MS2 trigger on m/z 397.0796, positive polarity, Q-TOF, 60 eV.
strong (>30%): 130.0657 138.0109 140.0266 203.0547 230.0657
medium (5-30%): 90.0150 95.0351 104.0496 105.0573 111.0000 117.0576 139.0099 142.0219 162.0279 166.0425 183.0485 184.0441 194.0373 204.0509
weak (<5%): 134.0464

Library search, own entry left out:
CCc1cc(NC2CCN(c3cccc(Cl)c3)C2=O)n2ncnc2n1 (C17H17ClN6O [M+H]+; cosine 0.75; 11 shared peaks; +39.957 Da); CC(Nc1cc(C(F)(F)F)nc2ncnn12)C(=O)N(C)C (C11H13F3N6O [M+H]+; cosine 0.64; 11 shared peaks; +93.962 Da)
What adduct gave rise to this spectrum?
[M+H]+
Possible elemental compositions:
C16H12ClF3N6O (+2.5 ppm), C19H10F6N2O (+6.5 ppm), C11H15F3N8OS2 (-9.9 ppm); 224 CHNOPSFCl formulas within 10 ppm
What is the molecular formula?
C16H12ClF3N6O
Proposed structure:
O=C1C(Nc2cc(C(F)(F)F)nc3ncnn23)CCN1c1ccc(Cl)cc1
